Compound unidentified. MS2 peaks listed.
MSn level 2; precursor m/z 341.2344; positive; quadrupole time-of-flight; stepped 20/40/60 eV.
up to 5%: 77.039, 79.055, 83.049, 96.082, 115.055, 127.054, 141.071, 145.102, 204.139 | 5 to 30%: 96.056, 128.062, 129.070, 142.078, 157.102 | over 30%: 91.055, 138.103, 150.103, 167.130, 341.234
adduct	[M+H]+
formula	C20H28N4O
smiles	c1(CNC(c2ccccc2)C2(CO)CCC2)nnc2n1CCCCC2
